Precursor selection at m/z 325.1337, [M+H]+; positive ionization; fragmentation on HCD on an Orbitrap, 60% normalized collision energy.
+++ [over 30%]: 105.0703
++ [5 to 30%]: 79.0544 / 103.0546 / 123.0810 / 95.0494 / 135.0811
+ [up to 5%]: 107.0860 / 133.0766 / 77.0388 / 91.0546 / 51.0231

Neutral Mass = 324.1256
Precursor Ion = C14H21N4O3S+
Fragments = 135.0811 C9H11O+, 123.0810 C8H11O+, 107.0860 C8H11+, 105.0703 C8H9+, 103.0546 C8H7+, 79.0544 C6H7+
Diagnostic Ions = 77.0388 = phenyl
Formula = C14H20N4O3S
Groups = methoxy, benzene ring
Smiles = COc1ccc(C)cc1Cn1nnc(C(C)(C)S(C)(=O)=O)n1
